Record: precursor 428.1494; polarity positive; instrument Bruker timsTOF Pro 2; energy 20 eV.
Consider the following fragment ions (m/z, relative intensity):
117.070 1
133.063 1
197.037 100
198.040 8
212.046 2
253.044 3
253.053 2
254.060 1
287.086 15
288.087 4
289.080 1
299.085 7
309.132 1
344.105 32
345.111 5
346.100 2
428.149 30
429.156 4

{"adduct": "[M+H]+", "formula": "C21H22ClN5O3", "smiles": "Cc1nnnn1C(Cc1ccccc1)C(=O)NCc1cc(Cl)c2c(c1)OCCCO2"}
